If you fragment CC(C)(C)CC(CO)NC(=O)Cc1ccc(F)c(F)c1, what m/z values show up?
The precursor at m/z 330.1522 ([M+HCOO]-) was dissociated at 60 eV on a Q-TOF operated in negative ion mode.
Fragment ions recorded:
87.0239:9[C7H3-] 96.0827:3[C6H10N-] 107.0302:44[C7H4F-] 127.0366:100[C7H5F2-]
CCS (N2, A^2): 175.5
